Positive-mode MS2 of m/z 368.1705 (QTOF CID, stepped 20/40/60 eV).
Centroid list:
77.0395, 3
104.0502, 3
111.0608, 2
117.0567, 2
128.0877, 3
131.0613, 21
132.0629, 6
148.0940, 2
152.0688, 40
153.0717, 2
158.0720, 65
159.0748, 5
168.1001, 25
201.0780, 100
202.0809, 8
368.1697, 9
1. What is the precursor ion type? [M+H]+
2. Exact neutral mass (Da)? 367.1620
3. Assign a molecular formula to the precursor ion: C17H21F3N5O+
4. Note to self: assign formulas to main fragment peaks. 201.0780 C10H9N4O+; 168.1001 C7H13F3N+; 152.0688 C6H9F3N+; 128.0877 C7H11FN+
5. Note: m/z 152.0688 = C6H9F3N+
6. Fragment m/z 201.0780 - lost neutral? C7H12F3N
7. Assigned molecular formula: C17H20F3N5O
8. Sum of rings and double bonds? 9
9. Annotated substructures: urea, benzene ring, pyrrolidine, trifluoromethyl
10. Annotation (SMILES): CC1(C)C(C(F)(F)F)CCN1C(=O)NCc1ncnn1-c1ccccc1
